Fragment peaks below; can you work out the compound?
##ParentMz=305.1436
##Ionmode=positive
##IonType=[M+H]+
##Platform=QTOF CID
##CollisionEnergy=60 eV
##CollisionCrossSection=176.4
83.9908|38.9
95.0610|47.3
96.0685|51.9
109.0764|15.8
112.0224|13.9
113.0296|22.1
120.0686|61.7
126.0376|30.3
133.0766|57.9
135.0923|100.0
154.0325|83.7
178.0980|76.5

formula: C15H20N4OS
smiles: Cc1cn2c(n1)CCC(NC(=O)c1csc(C(C)C)n1)C2
